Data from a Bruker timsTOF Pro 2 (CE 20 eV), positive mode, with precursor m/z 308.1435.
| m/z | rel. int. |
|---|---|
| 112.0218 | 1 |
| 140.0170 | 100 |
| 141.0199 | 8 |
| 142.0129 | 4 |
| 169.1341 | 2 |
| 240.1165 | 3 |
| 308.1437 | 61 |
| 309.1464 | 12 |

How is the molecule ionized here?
[M+H]+
What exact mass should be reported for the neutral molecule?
307.1354
Looking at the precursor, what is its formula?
C15H22N3O2S+
What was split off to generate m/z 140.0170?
C9H16N2O
Predicted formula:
C15H21N3O2S
Number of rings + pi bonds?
7
Key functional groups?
amide, thiazole
Inferred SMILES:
C(=O)(CCc1nccs1)N1CCCN(C(=O)C2CC2)CC1
